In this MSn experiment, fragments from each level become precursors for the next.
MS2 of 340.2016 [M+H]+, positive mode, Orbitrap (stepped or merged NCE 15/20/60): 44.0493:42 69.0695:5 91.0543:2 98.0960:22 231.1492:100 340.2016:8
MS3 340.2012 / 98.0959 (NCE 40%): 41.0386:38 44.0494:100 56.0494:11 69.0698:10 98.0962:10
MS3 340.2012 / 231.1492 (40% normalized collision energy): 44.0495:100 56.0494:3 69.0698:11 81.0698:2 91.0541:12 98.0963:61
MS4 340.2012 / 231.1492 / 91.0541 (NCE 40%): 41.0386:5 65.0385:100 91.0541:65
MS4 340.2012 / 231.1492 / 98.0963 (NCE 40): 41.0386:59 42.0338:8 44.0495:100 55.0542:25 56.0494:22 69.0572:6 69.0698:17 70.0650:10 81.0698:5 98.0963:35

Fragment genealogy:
C20H26N3O2+, minus C14H14N2O2 gives C6H12N+
C20H26N3O2+, minus C6H7NO gives C14H19N2O+, minus C7H12N2O gives C7H7+
C20H26N3O2+, minus C6H7NO gives C14H19N2O+, minus C8H7NO gives C6H12N+
1. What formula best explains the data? C20H25N3O2
2. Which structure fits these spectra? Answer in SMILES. Cc1cccc(OCC2CCCN(C(=O)NCc3ccccc3)C2)n1
